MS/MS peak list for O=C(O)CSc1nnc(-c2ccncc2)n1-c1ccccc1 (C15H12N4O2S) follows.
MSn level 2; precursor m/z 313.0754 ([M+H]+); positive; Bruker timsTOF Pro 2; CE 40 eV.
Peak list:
over 30%: 105.0450,225.0484,255.0704 [C13H11N4S+]
5 to 30%: 196.0880,235.0982,239.0931,253.0552 [C13H9N4S+]
